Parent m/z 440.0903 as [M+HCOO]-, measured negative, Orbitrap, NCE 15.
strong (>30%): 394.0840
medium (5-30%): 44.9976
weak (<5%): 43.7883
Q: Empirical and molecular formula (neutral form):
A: C18H16F3N3O2S
Q: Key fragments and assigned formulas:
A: 394.0840 C18H15F3N3O2S-
Q: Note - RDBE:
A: 11
Q: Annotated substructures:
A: amide; benzene ring; thiazole; trifluoromethyl
Q: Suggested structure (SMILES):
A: CN(CC(=O)NCc1ccc(OC(F)(F)F)cc1)c1nc2ccccc2s1
